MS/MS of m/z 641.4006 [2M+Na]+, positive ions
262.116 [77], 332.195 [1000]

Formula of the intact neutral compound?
C16H27N3O3
Identify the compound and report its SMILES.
CCC(CC)c1cc(CNC(=O)N2CCC(CO)CC2)on1
MS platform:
Bruker timsTOF Pro 2
Which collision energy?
40 eV
CCS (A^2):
255.9
